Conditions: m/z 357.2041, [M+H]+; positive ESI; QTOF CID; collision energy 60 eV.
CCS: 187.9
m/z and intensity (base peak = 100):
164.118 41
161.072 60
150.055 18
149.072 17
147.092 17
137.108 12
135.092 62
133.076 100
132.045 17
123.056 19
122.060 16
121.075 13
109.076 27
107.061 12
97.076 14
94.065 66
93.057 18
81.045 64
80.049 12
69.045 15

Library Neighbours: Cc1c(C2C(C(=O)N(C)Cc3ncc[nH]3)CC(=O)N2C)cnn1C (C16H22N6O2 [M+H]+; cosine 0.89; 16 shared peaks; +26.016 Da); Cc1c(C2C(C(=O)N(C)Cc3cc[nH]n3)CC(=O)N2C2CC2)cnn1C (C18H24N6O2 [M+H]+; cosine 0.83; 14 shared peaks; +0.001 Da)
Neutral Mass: 356.1961
Candidate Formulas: C18H24N6O2 (+2.1 ppm), C16H29N4O3P (-2.5 ppm), C10H28N8O4S (+3.9 ppm), C20H30F2OS (-4.8 ppm), C11H29FN8S2 (+7.7 ppm); 48 CHNOPSFCl formulas within 10 ppm
Formula: C18H24N6O2
Fragments: 164.118 C9H14N3+; 161.072 C9H9N2O+; 135.092 C8H11N2+; 133.076 C8H9N2+; 123.056 C6H7N2O+; 109.076 C6H9N2+; 94.065 C6H8N+; 81.045 C4H5N2+
Rdbe: 10
Groups: amide, lactam, imidazole, pyrazole
Smiles: Cc1c(C2C(C(=O)N(C)Cc3ncc[nH]3)CC(=O)N2C2CC2)cnn1C
